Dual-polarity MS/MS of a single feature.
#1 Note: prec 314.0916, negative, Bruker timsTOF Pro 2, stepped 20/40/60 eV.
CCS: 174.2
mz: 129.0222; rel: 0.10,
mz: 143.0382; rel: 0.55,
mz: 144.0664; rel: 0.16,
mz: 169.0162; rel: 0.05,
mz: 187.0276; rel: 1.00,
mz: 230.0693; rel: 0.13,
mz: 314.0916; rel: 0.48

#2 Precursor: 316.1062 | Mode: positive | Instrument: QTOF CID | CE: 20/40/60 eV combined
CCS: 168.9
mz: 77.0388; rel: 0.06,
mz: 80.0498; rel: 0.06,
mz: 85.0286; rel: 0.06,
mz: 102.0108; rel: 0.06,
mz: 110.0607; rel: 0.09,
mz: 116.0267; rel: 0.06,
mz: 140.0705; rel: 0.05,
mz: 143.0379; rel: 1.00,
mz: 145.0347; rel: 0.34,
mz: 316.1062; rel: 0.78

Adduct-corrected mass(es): 315.0989 from 314.0916 as [M-H]-; 315.0989 from 316.1062 as [M+H]+.
formula	C13H18ClN3O4
fragments	from the [M-H]- precursor, 230.0693 C9H13ClN3O2-, 169.0162 C7H6ClN2O-, 144.0664 C6H10NO3-, 143.0382 C6H8ClN2-, 129.0222 C5H6ClN2-
smiles	Cc1nn(CC(=O)N2CCOC(CC(=O)O)C2)c(C)c1Cl
